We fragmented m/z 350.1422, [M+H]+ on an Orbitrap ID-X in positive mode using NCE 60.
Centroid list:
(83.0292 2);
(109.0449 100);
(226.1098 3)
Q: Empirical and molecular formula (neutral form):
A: C19H16FN5O
Q: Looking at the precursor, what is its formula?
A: C19H17FN5O+
Q: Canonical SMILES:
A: Cc1nc(-c2cnccn2)nc2c1CCC(=O)N2Cc1ccccc1F
Q: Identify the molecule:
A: 8-[(2-FLUOROPHENYL)METHYL]-4-METHYL-2-(PYRAZIN-2-YL)-5H,6H,7H,8H-PYRIDO[2,3-D]PYRIMIDIN-7-ONE
